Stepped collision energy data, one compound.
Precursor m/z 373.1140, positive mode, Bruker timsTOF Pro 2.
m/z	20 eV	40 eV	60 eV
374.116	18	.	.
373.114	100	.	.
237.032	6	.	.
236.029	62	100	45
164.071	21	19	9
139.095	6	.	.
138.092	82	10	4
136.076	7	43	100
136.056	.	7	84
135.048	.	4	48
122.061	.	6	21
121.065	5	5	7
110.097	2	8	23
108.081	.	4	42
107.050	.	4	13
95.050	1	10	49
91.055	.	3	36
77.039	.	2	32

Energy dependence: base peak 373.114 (C18H18FN4O2S+) at low CE -> 136.076 (C8H10NO+) at high CE.
1. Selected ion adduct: [M+H]+
2. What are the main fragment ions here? 236.029 C10H7FN3OS+; 164.071 C9H10NO2+; 138.092 C8H12NO+; 136.076 C8H10NO+; 122.061 C7H8NO+; 110.097 C7H12N+; 108.081 C7H10N+; 107.050 C7H7O+
3. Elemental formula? C18H17FN4O2S
4. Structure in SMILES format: Cc1ccc(F)cc1-c1nnc(NC(=O)N2CCCc3occc3C2)s1
